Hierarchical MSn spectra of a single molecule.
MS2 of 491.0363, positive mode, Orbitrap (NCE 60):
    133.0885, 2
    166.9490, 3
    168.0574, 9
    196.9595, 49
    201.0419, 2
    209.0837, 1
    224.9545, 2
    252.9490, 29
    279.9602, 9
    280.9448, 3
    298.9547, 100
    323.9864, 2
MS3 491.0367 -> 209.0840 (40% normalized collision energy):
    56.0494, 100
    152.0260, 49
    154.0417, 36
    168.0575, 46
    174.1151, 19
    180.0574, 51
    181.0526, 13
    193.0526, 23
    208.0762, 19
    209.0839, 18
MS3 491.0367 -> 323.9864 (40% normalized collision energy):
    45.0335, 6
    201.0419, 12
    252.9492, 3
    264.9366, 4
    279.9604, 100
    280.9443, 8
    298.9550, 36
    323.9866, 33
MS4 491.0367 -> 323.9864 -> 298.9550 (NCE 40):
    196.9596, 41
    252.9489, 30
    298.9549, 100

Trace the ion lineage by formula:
C22H21BrClN2O4+ -(C11H7BrO4)-> C11H14ClN2+
C22H21BrClN2O4+ -(C9H10ClN)-> C13H11BrNO4+
How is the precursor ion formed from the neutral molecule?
[M+H]+
What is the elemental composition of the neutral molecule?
C22H20BrClN2O4
Output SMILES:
COc1cc(Br)cc2cc(C(=O)N3CCN(c4ccc(C)c(Cl)c4)CC3)c(=O)oc12
What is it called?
6-bromo-3-{[4-(3-chloro-4-methylphenyl)piperazin-1-yl]carbonyl}-8-methoxy-2H-chromen-2-one
